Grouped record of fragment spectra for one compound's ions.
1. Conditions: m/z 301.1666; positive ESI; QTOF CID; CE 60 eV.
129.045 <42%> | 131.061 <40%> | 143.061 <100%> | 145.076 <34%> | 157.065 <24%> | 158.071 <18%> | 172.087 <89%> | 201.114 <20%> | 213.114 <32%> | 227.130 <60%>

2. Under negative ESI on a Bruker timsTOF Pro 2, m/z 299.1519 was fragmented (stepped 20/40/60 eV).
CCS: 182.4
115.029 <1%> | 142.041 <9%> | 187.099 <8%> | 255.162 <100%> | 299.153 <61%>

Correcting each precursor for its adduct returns 300.1593 from 301.1666 as [M+H]+, 300.1592 from 299.1519 as [M-H]-.
So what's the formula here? C16H20N4O2. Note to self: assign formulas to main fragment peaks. from the [M+H]+ precursor, 227.130 C13H15N4+, 172.087 C10H10N3+, 143.061 C9H7N2+, 131.061 C8H7N2+, 129.045 C8H5N2+. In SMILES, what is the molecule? CN(C)c1nc(N2CCCC(C(=O)O)C2)nc2ccccc12.
